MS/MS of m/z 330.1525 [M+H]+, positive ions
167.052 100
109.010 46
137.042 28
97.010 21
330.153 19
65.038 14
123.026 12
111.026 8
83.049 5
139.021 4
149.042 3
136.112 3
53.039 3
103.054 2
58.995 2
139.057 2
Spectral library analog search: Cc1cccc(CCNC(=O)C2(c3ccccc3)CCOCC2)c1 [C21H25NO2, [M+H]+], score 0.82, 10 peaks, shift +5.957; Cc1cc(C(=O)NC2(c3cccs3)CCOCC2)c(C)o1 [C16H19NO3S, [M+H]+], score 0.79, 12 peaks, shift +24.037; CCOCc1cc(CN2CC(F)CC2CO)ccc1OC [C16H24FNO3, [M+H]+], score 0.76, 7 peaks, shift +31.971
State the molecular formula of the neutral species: C19H23NO2S
The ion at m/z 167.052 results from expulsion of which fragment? C10H13NO
2D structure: Cc1cc(C)c(NC(=O)C2(c3cccs3)CCOCC2)c(C)c1
MS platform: Orbitrap ID-X, MSn scans merged into one pseudo-MS2
CE: NCE 20/30/40/60 merged
